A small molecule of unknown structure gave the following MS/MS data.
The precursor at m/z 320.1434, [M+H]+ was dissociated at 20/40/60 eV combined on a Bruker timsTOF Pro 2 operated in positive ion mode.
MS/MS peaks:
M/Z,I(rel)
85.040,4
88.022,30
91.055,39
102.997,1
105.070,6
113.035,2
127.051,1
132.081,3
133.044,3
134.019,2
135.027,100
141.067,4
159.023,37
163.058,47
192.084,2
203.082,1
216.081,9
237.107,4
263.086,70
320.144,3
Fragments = 263.086 C13H15N2O2S+, 163.058 C10H11S+, 135.027 C8H7S+, 91.055 C7H7+, 88.022 C3H6NS+
Formula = C16H21N3O2S
Rdbe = 8
Groups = amide; imide; tertiary amine; urea; thioether; benzene ring
Smiles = c1ccccc1C1CSCCN1CC(=O)NC(=O)NCC=C
